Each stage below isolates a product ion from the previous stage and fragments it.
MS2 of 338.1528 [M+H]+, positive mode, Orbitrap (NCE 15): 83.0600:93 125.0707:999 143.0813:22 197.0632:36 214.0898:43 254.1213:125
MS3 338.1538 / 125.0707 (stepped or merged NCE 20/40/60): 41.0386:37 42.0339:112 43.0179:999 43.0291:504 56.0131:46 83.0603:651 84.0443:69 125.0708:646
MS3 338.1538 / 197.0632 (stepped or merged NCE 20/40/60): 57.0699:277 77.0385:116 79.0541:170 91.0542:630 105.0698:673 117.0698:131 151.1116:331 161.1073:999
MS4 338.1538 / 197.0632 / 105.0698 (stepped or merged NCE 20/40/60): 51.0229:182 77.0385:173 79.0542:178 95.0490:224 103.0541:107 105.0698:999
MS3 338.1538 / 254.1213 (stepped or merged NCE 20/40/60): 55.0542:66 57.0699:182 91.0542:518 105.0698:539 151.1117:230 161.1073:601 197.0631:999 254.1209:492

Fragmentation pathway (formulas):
C16H24N3O3S+, minus C10H15NO2S gives C6H9N2O+
C16H24N3O3S+, minus C6H11N3O gives C10H13O2S+
C16H24N3O3S+, minus C3H4N2O gives C13H20NO2S+
Formula: C16H23N3O3S
Smiles: Cc1nc(C(C)(C)NS(=O)(=O)c2ccc(C(C)(C)C)cc2)no1
Name: 4-tert-butyl-N-[2-(5-methyl-1,2,4-oxadiazol-3-yl)propan-2-yl]benzene-1-sulfonamide
